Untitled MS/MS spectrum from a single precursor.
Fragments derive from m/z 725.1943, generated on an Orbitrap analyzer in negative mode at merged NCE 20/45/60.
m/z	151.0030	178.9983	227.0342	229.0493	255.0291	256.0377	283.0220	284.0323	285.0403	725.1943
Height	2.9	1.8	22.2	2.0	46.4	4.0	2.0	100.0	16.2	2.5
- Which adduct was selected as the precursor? [M-H]-
- Molecular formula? C32H38O19
- Predicted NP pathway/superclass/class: Shikimates and Phenylpropanoids / Flavonoids
- Functional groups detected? phenol, alcohol, glycoside, benzene ring
- What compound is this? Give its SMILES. OC1C(C)OC(OCC2OC(Oc3c(-c4ccc(O)cc4)oc4cc(O)cc(O)c4c3=O)C(OC3OCC(O)C(O)C3O)C(O)C2O)C(O)C1O
- Title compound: Camelliaside B
- Producer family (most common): Fabaceae
